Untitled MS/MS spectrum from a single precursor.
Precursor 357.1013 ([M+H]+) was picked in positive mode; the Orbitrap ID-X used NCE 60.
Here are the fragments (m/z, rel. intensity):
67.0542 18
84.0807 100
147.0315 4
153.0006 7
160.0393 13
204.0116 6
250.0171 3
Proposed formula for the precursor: C17H17N4O3S+. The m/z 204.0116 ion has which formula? C10H6NO2S+. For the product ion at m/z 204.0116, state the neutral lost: C7H11N3O. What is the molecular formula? C17H16N4O3S. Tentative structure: NC1(c2noc(-c3csc(-c4ccc5c(c4)OCO5)n3)n2)CCCC1. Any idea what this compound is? 1-{5-[2-(1,3-dioxaindan-5-yl)-1,3-thiazol-4-yl]-1,2,4-oxadiazol-3-yl}cyclopentan-1-amine.
